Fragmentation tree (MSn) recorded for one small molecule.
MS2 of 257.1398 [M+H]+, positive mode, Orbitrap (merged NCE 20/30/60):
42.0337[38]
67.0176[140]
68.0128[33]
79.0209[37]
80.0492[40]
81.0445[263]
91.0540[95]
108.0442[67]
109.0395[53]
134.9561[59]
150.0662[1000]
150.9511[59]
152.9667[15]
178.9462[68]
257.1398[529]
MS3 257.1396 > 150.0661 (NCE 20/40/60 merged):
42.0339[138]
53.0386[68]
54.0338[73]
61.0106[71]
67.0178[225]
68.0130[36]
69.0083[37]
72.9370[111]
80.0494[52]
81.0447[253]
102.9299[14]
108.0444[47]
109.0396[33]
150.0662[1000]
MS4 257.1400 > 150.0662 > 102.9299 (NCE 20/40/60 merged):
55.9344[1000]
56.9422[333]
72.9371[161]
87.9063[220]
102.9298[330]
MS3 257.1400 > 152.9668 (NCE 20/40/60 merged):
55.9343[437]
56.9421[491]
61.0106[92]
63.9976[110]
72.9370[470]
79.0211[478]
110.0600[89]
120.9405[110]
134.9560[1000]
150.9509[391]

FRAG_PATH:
C14H17N4O+ -(C7H9N)-> C7H8N3O+
- Elemental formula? C14H16N4O
- Structure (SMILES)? Cc1nc(N)nc(C)c1C(=O)NCc1ccccc1
- Compound: 2-amino-N-benzyl-4,6-dimethylpyrimidine-5-carboxamide
